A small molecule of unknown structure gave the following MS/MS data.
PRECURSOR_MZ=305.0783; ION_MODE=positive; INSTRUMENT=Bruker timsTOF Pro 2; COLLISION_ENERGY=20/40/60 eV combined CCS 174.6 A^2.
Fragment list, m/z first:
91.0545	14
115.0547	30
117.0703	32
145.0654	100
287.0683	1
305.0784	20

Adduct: [M+H]+
Formula: C15H16N2OS2
Smiles: CSc1sc(NC(=O)c2ccc3c(c2)CCC3)nc1C
